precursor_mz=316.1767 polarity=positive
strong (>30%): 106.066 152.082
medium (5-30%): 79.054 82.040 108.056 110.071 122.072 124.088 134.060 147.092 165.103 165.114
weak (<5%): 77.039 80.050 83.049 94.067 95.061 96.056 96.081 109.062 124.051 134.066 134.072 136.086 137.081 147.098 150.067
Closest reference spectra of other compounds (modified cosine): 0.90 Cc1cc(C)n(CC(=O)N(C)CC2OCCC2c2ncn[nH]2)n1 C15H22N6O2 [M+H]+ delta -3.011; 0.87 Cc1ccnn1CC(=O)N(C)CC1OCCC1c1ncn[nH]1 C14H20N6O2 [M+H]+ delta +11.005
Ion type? [M+H]+
Neutral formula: C16H21N5O2
Peak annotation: 165.103 C9H13N2O+; 152.082 C7H10N3O+; 147.092 C9H11N2+; 134.060 C8H8NO+; 124.088 C6H10N3+; 122.072 C6H8N3+; 110.071 C5H8N3+; 106.066 C7H8N+
Canonical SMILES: Cc1ccc(C(=O)N(C)CC2OCCC2c2ncn[nH]2)nc1C
Name: N,5,6-trimethyl-N-{[(2S,3S)-3-(1H-1,2,4-triazol-5-yl)oxolan-2-yl]methyl}pyridine-2-carboxamide
MS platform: Bruker timsTOF Pro 2
Energy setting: 40 eV
Collision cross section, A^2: 168.5
